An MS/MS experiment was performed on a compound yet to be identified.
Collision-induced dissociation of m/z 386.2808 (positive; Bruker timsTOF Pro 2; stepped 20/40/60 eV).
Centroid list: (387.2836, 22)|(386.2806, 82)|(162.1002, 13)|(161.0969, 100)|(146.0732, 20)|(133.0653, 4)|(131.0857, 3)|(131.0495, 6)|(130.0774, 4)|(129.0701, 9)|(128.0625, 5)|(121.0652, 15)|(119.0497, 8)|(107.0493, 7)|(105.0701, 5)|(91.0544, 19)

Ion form [M+H]+; neutral M computed as 386.2808 - 1.0073 = 385.2735.
There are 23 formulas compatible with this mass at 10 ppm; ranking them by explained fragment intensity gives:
C23H35N3O2 +1.5 ppm, 85%
C16H32FN9O +5.6 ppm, 79%
C18H36ClN7 +3.8 ppm, 77%
C20H39ClF3N +3.1 ppm, 56%
best_formula=C23H35N3O2 ppm_error=+1.5 rdbe=8
Which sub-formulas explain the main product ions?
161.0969 C11H13O+, loss of C12H23N3O
131.0495 C9H7O+, loss of C14H29N3O
129.0701 C10H9+, loss of C13H27N3O2
128.0625 C10H8+, loss of C13H28N3O2
121.0652 C8H9O+, loss of C15H27N3O
119.0497 C8H7O+, loss of C15H29N3O
107.0493 C7H7O+, loss of C16H29N3O
105.0701 C8H9+, loss of C15H27N3O2
91.0544 C7H7+, loss of C16H29N3O2; benzyl/tropylium
Structural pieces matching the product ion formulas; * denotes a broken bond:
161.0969 *C(c1ccc(OC)cc1)C1CC1
129.0701 *c1ccc(C(*)C2CC2)cc1
128.0625 *c1ccc(C(*)C2CC2)cc1
121.0652 *C(*)c1ccc(OC)cc1
The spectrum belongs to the C23H35N3O2 compound C1CC1C(NC(=O)CN1CCN(C2CCC2)CC(C)C1)c1ccc(OC)cc1.
